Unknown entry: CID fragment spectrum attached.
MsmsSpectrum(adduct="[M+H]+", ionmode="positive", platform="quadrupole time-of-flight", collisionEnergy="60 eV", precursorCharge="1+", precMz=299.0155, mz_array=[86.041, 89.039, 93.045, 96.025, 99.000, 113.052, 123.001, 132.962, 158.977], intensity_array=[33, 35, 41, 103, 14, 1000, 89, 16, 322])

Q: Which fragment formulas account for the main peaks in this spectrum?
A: 113.052 C5H6FN2+, 96.025 C5H3FN+, 93.045 C5H5N2+, 89.039 C7H5+
Q: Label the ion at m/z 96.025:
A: C5H3FN+
Q: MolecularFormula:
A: C13H9Cl2FN2O
Q: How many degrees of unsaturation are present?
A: 9
Q: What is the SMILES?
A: O=C(Cc1ccc(Cl)cc1Cl)Nc1ccncc1F
